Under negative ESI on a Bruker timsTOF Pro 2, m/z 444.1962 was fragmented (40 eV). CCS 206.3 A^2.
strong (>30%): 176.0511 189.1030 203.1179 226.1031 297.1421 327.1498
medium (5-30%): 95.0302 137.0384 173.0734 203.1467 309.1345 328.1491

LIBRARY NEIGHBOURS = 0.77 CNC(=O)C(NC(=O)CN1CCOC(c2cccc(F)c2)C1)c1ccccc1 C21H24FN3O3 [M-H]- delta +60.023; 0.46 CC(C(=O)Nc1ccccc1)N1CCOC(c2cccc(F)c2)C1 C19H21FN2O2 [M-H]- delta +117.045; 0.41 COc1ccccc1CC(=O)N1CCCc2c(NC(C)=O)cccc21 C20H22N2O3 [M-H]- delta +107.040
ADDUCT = [M+HCOO]-
FORMULA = C22H26FN3O3
FRAGMENTS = 297.1421 C18H18FN2O-, 203.1179 C12H15N2O-, 189.1030 C11H13N2O-, 95.0302 C6H4F-
RDBE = 11
SMILES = NC(=O)CCN(Cc1ccccc1)C(=O)CN1CCOC(c2ccc(F)cc2)C1
NAME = 3-{N-benzyl-2-[2-(4-fluorophenyl)morpholin-4-yl]acetamido}propanamide
